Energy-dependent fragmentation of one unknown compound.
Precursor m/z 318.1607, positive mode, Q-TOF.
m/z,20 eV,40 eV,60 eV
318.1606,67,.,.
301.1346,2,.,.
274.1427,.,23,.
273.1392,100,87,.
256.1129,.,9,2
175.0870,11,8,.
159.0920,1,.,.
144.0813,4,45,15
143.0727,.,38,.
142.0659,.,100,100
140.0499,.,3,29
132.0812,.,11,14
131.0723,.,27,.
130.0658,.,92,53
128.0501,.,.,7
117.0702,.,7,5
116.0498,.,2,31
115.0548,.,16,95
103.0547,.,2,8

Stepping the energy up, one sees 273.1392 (C19H17N2+) lose its lead to 142.0659 (C10H8N+).
adduct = [M+H]+
fragments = 273.1392 C19H17N2+; 175.0870 C10H11N2O+; 144.0813 C10H10N+; 142.0659 C10H8N+; 140.0499 C10H6N+; 132.0812 C9H10N+; 130.0658 C9H8N+; 116.0498 C8H6N+
formula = C20H19N3O
smiles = NC(=O)C1c2ccccc2CCN1Cc1ccc2ccccc2n1
name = 2-[(quinolin-2-yl)methyl]-1,2,3,4-tetrahydroisoquinoline-1-carboxamide
